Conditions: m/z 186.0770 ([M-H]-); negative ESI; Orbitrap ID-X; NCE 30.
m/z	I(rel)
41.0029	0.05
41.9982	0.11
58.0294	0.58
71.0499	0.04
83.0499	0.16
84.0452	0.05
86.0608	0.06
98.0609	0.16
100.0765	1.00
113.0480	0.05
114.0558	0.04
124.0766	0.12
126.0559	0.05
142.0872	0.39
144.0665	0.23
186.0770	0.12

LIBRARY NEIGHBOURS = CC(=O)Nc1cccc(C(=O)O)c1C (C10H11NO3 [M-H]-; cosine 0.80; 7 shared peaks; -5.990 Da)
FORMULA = C8H13NO4
FRAGMENTS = 144.0665 C6H10NO3-; 142.0872 C7H12NO2-; 100.0765 C5H10NO-; 98.0609 C5H8NO-; 58.0294 C2H4NO-
NEUTRAL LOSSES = C2H2O (ketene) to 144.0665, CO2 (carbon dioxide) to 142.0872
DIAGNOSTIC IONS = 41.9982 = cyanate
CLASS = Keto acids and derivatives / Medium-chain keto acids and derivatives
SMILES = CC(=O)NC(C)C(=O)CCC(=O)O
NAME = Alaremycin 2
